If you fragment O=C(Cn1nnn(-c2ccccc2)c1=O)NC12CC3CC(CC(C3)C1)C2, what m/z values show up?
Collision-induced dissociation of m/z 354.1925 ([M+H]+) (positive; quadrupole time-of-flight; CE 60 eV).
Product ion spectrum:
mz = [135.1173,93.0700,79.0542,107.0857,77.0383,91.0542,81.0698,67.0541]
ab = [100,38,27,26,14,11,9,3]
label = ["C10H15+","C7H9+","C6H7+","C8H11+","C6H5+","","C6H9+",""]
CCS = 191.7
